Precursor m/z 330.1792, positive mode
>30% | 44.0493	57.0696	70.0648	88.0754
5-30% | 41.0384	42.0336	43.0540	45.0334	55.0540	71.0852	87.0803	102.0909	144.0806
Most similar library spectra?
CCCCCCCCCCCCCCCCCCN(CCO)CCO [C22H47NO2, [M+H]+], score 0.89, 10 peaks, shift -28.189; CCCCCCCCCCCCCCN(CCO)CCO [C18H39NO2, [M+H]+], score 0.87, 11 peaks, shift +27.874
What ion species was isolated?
[M+Na]+
Molecule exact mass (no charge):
307.1896
Candidate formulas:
C9H25N9OS (-1.0 ppm), C16H25N3O3 (+1.3 ppm), C14H30NO4P (-4.1 ppm), C10H26N7O2P (+4.6 ppm), C15H30ClNO3 (-4.7 ppm); 8 CHNOPSFCl formulas within 5 ppm
Neutral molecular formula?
C16H25N3O3
Peak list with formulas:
88.0754 C4H10NO+, 71.0852 C5H11+, 70.0648 C4H8N+, 57.0696 C4H9+, 55.0540 C4H7+, 44.0493 C2H6N+, 43.0540 C3H7+, 41.0384 C3H5+
In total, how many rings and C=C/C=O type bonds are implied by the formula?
6
Notes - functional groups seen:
amide; methoxy; piperidine
Give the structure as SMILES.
COCC(C)(C)C(=O)N1CCCC(c2noc(C3CC3)n2)C1
MS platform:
Orbitrap ID-X
Collision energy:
60% (normalized)
